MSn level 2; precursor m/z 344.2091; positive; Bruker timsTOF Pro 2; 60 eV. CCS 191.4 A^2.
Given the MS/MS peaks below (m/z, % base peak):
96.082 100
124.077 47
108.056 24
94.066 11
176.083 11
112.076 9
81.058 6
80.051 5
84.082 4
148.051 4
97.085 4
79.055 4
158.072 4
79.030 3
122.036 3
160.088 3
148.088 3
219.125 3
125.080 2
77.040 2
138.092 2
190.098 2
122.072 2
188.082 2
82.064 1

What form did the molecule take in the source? [M+H]+. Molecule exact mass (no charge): 343.2008. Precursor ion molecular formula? C18H26N5O2+. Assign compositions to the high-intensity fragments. 176.083 C9H10N3O+, 124.077 C7H10NO+, 108.056 C5H6N3+, 96.082 C6H10N+, 94.066 C6H8N+. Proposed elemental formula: C18H25N5O2. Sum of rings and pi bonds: 9. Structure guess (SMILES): CC(C)(C)c1cnc(CN2CCC(C(=O)Nc3ncccn3)CC2)o1.
